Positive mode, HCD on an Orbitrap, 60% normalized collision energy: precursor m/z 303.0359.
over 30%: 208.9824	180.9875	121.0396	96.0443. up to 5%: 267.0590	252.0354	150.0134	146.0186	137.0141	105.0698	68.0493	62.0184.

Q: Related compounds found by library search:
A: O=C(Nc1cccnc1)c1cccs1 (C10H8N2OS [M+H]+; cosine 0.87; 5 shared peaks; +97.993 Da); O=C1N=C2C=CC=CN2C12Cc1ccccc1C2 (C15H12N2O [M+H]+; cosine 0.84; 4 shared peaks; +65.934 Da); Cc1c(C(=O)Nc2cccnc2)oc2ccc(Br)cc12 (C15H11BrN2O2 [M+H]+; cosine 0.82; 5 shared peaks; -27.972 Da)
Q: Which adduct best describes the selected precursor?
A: [M+H]+
Q: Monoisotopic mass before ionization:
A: 302.0281
Q: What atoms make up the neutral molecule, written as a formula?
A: C15H11ClN2OS
Q: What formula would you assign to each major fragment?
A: 208.9824 C10H6ClOS+, 180.9875 C9H6ClS+, 121.0396 C6H5N2O+
Q: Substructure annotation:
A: amide, benzene ring, pyridine, thiophene, aryl chloride
Q: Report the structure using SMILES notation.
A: Cc1ccc2c(Cl)c(C(=O)Nc3cccnc3)sc2c1
